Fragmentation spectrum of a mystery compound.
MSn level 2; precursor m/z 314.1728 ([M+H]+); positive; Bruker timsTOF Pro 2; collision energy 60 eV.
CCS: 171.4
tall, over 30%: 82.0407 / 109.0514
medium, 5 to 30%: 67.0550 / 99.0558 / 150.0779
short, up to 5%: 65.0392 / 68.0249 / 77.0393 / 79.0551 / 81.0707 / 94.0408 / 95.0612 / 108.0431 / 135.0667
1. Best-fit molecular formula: C15H19N7O
2. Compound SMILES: C(c1nnc(C)o1)C1CCC(Nc2nccn3c(C)nnc23)C1
